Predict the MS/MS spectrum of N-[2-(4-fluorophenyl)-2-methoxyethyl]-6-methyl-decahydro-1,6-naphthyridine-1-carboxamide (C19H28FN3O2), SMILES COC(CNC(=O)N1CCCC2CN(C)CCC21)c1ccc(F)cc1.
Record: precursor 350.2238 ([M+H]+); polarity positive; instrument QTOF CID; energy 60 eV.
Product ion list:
high, over 30%:
94.0664 / 95.0864 [C7H11+] / 96.0822 [C6H10N+] / 108.0815 / 110.0973 [C7H12N+] / 118.0657 / 138.0721 [C8H9FN+] / 181.1342
CCS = 181.3
